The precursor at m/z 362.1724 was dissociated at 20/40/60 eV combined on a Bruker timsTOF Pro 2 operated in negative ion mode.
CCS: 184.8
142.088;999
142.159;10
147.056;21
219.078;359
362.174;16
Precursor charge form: [M-H]-
MONOISOTOPIC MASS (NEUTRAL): 363.1794
What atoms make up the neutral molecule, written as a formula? C18H25N3O5
Which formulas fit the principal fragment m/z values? 219.078 C11H11N2O3-; 142.088 C7H12NO2-
Please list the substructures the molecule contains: carboxylic acid; amide; methoxy; urea; benzene ring; piperidine
Output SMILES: COCC(=O)Nc1cccc(CNC(=O)N2CCC(C(=O)O)C(C)C2)c1
